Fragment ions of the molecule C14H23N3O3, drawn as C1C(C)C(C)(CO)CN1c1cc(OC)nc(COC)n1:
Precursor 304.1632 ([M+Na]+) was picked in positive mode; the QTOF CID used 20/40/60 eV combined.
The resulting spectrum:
peak	m/e	rel. int. (%)	annotation
1	117.044	15	C7H5N2+
2	145.041	27	C8H5N2O+
3	216.113	45	C12H14N3O+
4	262.116	14	C11H17N3NaO3+
5	304.165	100	C14H23N3NaO3+
